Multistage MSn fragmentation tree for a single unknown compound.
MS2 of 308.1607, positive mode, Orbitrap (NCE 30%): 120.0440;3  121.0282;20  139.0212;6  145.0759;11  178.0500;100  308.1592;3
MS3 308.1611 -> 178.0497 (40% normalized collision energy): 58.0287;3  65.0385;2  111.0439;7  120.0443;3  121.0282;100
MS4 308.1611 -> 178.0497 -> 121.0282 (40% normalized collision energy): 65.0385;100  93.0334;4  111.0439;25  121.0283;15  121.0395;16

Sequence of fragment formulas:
C15H22N3O4+ -(C6H14N2O)-> C9H8NO3+ -(C2H3NO)-> C7H5O2+
ADDUCT	[M+H]+
FORMULA	C15H21N3O4
SMILES	CN(C)C1CN(C(=O)c2ccc(OCC(N)=O)cc2)CC1O
